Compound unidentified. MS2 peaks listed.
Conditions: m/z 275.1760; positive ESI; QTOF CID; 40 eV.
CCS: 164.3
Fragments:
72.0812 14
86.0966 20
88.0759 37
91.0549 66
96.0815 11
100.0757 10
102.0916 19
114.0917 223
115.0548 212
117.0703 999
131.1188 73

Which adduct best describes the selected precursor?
[M+H]+
Molecular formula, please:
C16H22N2O2
SMILES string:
CN1CCOC(CNC(=O)C2Cc3ccccc3C2)C1
Record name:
N-[(4-methylmorpholin-2-yl)methyl]-2,3-dihydro-1H-indene-2-carboxamide
